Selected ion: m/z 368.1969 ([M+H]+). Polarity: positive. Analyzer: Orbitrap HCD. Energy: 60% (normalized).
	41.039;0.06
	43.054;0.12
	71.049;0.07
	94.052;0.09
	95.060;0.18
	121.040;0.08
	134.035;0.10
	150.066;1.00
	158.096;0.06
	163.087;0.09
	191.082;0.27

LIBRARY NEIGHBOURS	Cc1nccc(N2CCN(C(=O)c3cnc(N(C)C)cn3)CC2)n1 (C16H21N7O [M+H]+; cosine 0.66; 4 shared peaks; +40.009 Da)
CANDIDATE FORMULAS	C21H25N3O3 (+0.1 ppm), C14H25N9OS (-1.8 ppm), C14H31ClN5O2P (-2.1 ppm), C21H28ClF2N (+4.9 ppm), C11H26FN9O2S (-4.9 ppm); 25 CHNOPSFCl formulas within 5 ppm
FORMULA	C21H25N3O3
SMILES	CC(C)C(=O)Nc1cc(C(=O)N2CCC(O)(c3ccccc3)CC2)ccn1
